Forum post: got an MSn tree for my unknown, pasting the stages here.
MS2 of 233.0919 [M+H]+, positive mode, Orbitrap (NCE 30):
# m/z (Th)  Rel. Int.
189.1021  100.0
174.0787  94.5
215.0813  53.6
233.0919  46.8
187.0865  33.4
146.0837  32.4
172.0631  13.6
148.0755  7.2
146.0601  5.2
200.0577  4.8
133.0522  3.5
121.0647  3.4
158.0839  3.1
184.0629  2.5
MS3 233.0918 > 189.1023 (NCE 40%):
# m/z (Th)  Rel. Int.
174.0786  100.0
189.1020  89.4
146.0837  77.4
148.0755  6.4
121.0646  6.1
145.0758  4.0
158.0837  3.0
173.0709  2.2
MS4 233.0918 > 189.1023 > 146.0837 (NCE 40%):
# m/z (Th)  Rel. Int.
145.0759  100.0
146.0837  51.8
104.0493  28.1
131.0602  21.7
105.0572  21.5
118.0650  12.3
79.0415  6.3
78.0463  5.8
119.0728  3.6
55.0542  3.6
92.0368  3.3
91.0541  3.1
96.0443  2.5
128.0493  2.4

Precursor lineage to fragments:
C12H13N2O3+ -(CO2)-> C11H13N2O+ -(C2H3O)-> C9H10N2+
Give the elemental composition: C12H12N2O3. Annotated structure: COc1ccc(-n2nc(C(=O)O)cc2C)cc1.
